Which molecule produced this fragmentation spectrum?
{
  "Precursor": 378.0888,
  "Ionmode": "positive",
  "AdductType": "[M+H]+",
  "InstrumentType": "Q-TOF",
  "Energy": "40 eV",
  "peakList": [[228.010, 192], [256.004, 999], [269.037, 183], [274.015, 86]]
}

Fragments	269.037 C12H8F3N2S+; 256.004 C11H5F3NOS+; 228.010 C10H5F3NS+
Formula	C18H14F3N3OS
Rdbe	12
Smiles	Cc1cccc(N(C)C(=O)c2csc(-c3cccc(C(F)(F)F)c3)n2)n1
